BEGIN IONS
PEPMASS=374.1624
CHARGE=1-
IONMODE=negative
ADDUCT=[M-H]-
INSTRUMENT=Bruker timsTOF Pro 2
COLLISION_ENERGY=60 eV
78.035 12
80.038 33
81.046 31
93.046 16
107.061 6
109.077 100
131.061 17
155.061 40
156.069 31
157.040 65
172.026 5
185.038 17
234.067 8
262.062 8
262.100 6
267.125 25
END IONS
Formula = C21H21N5O2
Name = 3-propyl-N-[1-(pyridine-3-carbonyl)-2,3-dihydro-1H-indol-5-yl]-1H-pyrazole-5-carboxamide
Smiles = N1(C(=O)c2cccnc2)CCc2cc(NC(=O)c3cc(CCC)n[nH]3)ccc21
